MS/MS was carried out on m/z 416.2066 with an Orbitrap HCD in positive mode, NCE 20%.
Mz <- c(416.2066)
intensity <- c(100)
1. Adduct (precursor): [M+H]+
2. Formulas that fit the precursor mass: C23H29NO6 (-0.4 ppm), C17H34ClNO8 (+4.9 ppm), C18H30ClF4N3O (-4.9 ppm); 44 CHNOPSFCl formulas within 5 ppm
3. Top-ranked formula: C23H29NO6
4. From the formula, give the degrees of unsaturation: 10
5. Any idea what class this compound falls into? Organoheterocyclic compounds / Azepanes
6. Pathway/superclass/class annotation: Alkaloids; Ornithine alkaloids; Stemona alkaloids
7. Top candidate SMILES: COC1=C(C)C(=O)OC12C(=O)C(C)=C1CCCCN3C(C4CC(C)C(=O)O4)CCC132
8. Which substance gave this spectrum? Protostemotinine
